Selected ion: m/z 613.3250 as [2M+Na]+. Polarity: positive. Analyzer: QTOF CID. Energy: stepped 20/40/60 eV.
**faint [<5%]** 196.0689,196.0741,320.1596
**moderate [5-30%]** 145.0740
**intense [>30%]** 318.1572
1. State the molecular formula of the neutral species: C18H21N3O
2. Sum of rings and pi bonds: 10
3. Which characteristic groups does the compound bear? urea; benzene ring; pyridine
4. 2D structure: O=C(NCCc1ccccn1)NC1(c2ccccc2)CCC1
